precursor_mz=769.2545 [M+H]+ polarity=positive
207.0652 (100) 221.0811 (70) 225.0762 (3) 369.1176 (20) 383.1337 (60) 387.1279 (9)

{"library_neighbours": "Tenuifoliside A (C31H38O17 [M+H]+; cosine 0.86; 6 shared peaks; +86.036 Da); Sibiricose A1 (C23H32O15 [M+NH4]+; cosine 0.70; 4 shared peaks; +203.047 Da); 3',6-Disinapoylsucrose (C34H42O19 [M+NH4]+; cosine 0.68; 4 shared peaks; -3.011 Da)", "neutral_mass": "768.2477", "formula": "C35H44O19", "fragments": "387.1279 C17H23O10+, 383.1337 C18H23O9+, 369.1176 C17H21O9+, 221.0811 C12H13O4+, 207.0652 C11H11O4+", "class": "Cinnamic acids and derivatives", "np_class": "Shikimates and Phenylpropanoids; Lignans", "name": "Tenuifoliside C", "smiles": "COc1cc(C=CC(=O)OCC2OC(OC3(CO)OC(CO)C(O)C3OC(=O)C=Cc3cc(OC)c(OC)c(OC)c3)C(O)C(O)C2O)cc(OC)c1O", "main_genus": "Polygala", "instrument": "Orbitrap ID-X", "collision_energy": "NCE 15"}
